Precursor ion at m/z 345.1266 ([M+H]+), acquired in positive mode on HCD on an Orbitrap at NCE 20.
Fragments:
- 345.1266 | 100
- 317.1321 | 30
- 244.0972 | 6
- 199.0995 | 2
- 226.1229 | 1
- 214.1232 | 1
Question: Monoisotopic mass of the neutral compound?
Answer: 344.1195
Question: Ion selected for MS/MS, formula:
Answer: C18H21N2O3S+
Question: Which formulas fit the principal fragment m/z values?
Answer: 317.1321 C17H21N2O2S+
Question: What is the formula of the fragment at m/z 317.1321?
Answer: C17H21N2O2S+
Question: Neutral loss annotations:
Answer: CO (carbon monoxide) to 317.1321
Question: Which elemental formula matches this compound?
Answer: C18H20N2O3S
Question: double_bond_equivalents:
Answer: 10
Question: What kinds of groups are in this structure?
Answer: amide; methoxy; benzene ring; pyridine
Question: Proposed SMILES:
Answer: COc1ccc2nc(C3CC3)cc(C(=O)N3CC[S+]([O-])CC3)c2c1
